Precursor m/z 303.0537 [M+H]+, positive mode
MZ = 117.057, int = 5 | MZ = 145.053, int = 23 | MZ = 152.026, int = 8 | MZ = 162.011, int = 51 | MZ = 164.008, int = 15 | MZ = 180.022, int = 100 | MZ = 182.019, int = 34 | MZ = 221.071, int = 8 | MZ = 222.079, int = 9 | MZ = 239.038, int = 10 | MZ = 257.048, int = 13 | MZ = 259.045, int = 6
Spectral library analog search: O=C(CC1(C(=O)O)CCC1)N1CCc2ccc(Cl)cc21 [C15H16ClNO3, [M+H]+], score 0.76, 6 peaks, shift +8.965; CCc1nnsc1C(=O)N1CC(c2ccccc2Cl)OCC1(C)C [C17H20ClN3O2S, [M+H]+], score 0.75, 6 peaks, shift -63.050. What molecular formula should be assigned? C15H11ClN2O3. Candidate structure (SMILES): O=C(O)c1ccc(C(=O)N2CCc3ccc(Cl)cc32)cn1. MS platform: Bruker timsTOF Pro 2. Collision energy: 40 eV. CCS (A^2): 170.3.
